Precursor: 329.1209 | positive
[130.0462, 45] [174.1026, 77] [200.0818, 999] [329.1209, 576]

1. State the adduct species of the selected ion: [M+H]+
2. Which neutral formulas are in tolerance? C17H14F2N4O (+0.2 ppm), C10H21ClN4O6 (-4.1 ppm), C10H11F3N10 (+4.9 ppm); 32 CHNOPSFCl formulas within 5 ppm
3. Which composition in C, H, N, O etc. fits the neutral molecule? C17H14F2N4O
4. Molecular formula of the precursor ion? C17H15F2N4O+
5. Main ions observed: 200.0818 C11H10N3O+; 174.1026 C10H12N3+; 130.0462 C6H6F2N+
6. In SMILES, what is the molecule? Cn1ncc(NC(=O)Nc2ccc(F)cc2F)c1-c1ccccc1
7. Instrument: Orbitrap ID-X
8. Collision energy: 20% (normalized)
